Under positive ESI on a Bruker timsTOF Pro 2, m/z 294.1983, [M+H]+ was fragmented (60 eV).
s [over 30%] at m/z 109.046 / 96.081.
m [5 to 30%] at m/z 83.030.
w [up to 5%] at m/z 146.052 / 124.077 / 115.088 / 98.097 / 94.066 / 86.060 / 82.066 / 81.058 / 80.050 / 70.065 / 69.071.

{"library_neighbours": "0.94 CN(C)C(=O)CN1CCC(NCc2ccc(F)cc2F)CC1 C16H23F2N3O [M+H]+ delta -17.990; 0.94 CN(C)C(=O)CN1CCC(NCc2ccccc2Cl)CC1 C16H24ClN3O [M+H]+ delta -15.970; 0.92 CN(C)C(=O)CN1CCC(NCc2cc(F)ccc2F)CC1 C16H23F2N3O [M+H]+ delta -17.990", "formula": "C16H24FN3O", "rdbe": "6", "name": "2-(4-{[(2-fluorophenyl)methyl]amino}piperidin-1-yl)-N,N-dimethylacetamide", "smiles": "c1ccc(F)c(CNC2CCN(CC(=O)N(C)C)CC2)c1"}
